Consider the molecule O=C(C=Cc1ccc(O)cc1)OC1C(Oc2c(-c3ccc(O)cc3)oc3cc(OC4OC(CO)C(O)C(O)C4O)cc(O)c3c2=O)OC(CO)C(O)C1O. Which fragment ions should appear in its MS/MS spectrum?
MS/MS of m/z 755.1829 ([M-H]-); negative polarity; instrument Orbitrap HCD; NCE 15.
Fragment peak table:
strong (>30%): 285.0388 [C15H9O6-] 593.1290 [C30H25O13-]
medium (5-30%): 307.0812 [C15H15O7-] 447.0915 [C21H19O11-] 755.1860
